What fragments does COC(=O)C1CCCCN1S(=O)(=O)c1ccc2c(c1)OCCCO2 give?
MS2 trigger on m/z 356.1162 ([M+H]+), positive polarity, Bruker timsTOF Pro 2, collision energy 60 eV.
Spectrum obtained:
65.039:6[C5H5+] 77.039:18[C6H5+] 79.018:7[C5H3O+] 91.054:14[C7H7+] 93.034:8[C6H5O+] 107.013:100[C6H3O2+] 121.029:6[C7H5O2+] 149.060:27[C9H9O2+]
Ion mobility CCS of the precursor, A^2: 176.4
